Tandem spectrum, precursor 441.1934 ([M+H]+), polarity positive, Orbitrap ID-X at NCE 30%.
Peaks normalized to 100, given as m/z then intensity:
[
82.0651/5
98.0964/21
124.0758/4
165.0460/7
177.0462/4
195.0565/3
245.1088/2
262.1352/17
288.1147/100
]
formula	C23H25FN4O4
smiles	COc1ccc(NC(=O)N2CCC(Cn3cnc4cc(F)ccc4c3=O)CC2)c(OC)c1
